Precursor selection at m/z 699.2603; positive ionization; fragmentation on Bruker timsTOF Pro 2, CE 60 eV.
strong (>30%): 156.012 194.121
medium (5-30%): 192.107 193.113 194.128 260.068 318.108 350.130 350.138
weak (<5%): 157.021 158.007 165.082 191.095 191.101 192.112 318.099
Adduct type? [2M+H]+
Molecule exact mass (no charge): 349.1260
Annotate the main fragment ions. 193.113 C11H14FN2+
Molecular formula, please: C17H20FN3O2S
Propose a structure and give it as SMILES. CCCN1CCN(C(=O)c2csc(COC)n2)c2cc(F)ccc21
Name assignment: 6-fluoro-4-[2-(methoxymethyl)-1,3-thiazole-4-carbonyl]-1-propyl-1,2,3,4-tetrahydroquinoxaline
